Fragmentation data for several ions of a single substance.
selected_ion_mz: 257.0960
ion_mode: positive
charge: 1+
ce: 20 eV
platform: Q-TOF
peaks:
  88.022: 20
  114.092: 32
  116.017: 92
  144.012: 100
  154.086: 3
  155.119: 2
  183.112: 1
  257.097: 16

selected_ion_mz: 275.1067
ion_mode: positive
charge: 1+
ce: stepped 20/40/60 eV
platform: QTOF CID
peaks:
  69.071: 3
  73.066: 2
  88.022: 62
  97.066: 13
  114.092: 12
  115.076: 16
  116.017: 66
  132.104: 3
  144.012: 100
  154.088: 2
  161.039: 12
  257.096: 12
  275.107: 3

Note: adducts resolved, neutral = 274.0993 from 257.0960 as [M+H-H2O]+, 274.0994 from 275.1067 as [M+H]+.
1. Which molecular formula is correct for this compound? C11H18N2O4S
2. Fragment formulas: from the [M+H-H2O]+ precursor, 154.086 C8H12NO2+, 144.012 C5H6NO2S+, 116.017 C4H6NOS+, 114.092 C6H12NO+, 88.022 C3H6NS+
3. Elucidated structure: CC(C)(CCC(=O)O)NC(=O)CN1CSCC1=O
